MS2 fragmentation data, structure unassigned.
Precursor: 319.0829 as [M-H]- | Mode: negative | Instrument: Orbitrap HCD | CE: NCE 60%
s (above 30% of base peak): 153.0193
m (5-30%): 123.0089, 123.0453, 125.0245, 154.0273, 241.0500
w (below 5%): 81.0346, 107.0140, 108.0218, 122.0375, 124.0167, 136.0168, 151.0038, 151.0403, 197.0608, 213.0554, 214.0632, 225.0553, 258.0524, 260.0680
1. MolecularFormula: C16H16O7
2. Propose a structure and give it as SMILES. COc1cc(O)c(Oc2cc(C)cc(O)c2C(=O)O)c(CO)c1
3. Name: barceloneic acid A
